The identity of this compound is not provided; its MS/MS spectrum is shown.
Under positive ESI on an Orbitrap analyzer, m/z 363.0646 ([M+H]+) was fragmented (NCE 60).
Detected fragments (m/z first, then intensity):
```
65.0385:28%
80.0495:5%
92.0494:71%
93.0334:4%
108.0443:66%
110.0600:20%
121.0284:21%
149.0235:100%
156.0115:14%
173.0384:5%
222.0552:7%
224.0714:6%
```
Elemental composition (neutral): C16H14N2O6S. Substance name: Phthalylsulfacetamide. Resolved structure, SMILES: CC(=O)NS(=O)(=O)c1ccc(NC(=O)c2ccccc2C(=O)O)cc1.
